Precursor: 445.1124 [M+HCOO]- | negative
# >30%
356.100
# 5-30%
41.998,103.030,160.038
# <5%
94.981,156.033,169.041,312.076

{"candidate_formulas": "C10H22ClFN10S2 (-0.2 ppm), C22H21FO4S (-0.7 ppm), C20H15F3N4O2 (-1.3 ppm), C13H15F3N10S (-3.0 ppm), C21H20O8 (-4.0 ppm); 97 CHNOPSFCl formulas within 5 ppm", "formula": "C20H15F3N4O2", "fragments": "356.100 C19H13F3N3O-, 160.038 C7H5F3N-, 103.030 C6H3N2-", "groups": "ketone; nitrile; urea; benzene ring; pyridine; trifluoromethyl", "smiles": "CC(=O)C1=C(C)N(c2cccc(C(F)(F)F)c2)C(=O)NC1c1ccc(C#N)nc1", "instrument": "Orbitrap ID-X", "collision_energy": "stepped or merged NCE 15/20/60"}
